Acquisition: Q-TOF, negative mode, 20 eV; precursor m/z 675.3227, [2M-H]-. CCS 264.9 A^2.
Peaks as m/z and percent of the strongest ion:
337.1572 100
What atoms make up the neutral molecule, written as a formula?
C17H23FN2O4
Fragment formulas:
337.1572 C17H22FN2O4-
